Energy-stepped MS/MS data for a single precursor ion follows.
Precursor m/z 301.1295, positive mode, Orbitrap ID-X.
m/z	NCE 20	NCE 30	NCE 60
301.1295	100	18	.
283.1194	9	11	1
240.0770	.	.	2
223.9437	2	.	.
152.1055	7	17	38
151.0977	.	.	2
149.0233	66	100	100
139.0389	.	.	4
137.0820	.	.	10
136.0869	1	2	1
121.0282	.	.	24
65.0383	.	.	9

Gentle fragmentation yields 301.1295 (C15H17N4O3+) as the main ion, while stronger fragmentation makes 149.0233 (C8H5O3+) the main ion.
{"adduct": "[M+H]+", "fragments": "283.1194 C15H15N4O2+, 152.1055 C7H12N4+, 149.0233 C8H5O3+, 137.0820 C6H9N4+, 121.0282 C7H5O2+", "formula": "C15H16N4O3", "smiles": "CN(C)c1nccc(CNC(=O)c2ccc3c(c2)OCO3)n1"}
